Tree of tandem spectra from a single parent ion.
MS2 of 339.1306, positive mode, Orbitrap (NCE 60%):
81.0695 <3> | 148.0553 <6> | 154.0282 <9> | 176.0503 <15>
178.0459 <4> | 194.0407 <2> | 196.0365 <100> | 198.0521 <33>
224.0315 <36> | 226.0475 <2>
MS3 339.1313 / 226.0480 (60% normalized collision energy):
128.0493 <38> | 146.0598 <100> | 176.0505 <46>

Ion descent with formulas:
C17H18F3N2O2+, minus C6H11NO gives C11H7F3NO+
State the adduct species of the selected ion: [M+H]+. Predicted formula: C17H17F3N2O2. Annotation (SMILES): O=C(NCC1CCCOC1)c1cnc2ccccc2c1C(F)(F)F.
